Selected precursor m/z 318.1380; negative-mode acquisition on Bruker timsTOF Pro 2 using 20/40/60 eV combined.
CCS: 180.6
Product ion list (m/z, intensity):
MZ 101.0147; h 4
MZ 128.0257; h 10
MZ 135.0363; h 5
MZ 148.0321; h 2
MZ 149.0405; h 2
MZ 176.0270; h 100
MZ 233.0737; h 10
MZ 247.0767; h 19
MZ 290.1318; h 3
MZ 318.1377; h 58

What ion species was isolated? [M-H]-. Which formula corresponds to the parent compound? C15H18FN5O2. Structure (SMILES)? CC(C)n1nnnc1-c1ccc(NC(=O)C2CCCO2)cc1F.
